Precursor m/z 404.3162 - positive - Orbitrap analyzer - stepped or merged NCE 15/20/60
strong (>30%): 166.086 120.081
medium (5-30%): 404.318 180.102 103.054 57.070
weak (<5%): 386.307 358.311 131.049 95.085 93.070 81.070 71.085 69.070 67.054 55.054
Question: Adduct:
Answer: [M+H]+
Question: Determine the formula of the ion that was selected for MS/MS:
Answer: C25H42NO3+
Question: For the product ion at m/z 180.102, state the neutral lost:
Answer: C15H28O
Question: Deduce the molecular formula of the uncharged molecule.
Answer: C25H41NO3
Question: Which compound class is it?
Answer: Organic acids and derivatives > Carboxylic acids and derivatives > Amino acids, peptides, and analogues
Question: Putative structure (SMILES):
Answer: CC(C)CCCCCCCCCCCCC(=O)NC(Cc1ccccc1)C(=O)O
